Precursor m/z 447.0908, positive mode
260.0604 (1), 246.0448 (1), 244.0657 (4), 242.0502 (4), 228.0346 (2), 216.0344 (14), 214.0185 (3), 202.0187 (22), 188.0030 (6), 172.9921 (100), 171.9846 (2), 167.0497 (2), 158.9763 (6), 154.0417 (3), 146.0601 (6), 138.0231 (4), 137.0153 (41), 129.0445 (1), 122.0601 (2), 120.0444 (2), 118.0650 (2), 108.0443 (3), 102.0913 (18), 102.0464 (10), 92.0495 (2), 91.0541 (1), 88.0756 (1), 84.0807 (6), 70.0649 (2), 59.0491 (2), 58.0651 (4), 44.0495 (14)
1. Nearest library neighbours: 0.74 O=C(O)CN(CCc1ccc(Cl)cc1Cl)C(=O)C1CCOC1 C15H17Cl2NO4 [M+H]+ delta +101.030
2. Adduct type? [M+H]+
3. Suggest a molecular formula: C19H24Cl2N2O4S
4. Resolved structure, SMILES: CN(CCc1ccc(Cl)c(Cl)c1)CC(O)COc1ccc(NS(C)(=O)=O)cc1
5. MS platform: Orbitrap ID-X
6. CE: NCE 60%
